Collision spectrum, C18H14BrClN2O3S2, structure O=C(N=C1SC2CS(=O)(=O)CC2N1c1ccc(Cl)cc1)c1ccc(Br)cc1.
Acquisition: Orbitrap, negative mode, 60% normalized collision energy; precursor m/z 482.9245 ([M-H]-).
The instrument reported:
S (over 30%):
101.006 / 148.972 / 178.041
M (5 to 30%):
63.962 / 79.939 / 85.011 / 151.006
